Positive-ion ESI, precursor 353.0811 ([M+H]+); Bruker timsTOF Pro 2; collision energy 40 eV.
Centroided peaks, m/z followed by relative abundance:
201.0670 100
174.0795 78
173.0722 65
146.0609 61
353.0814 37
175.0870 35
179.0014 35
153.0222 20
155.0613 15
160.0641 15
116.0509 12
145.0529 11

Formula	C18H13ClN4O2
Smiles	Cn1nc(CC(=O)Nc2ccc(C#N)c(Cl)c2)c2ccccc2c1=O
